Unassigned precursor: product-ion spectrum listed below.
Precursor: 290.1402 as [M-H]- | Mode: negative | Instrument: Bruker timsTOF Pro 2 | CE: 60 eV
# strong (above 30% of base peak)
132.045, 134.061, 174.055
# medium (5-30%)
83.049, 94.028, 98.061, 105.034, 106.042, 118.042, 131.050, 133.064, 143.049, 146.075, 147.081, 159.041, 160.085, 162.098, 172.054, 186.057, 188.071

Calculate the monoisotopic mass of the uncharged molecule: 291.1471. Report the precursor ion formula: C16H20NO4-. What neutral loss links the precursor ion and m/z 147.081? C6H9NO3. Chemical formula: C16H21NO4. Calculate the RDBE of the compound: 7. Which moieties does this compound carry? carboxylic acid; amide; methoxy; benzene ring. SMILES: COc1cc(C2(C(=O)N(C)C(C)C(=O)O)CC2)ccc1C.
